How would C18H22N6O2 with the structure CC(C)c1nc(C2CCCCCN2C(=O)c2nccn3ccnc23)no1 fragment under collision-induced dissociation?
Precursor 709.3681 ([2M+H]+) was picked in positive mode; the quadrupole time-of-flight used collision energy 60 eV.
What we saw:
355.187   19 (C18H23N6O2+); 243.123   100 (C13H15N4O+); 208.146   12 (C11H18N3O+); 124.075   5 (C7H10NO+); 120.058   5
CCS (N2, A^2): 253.0
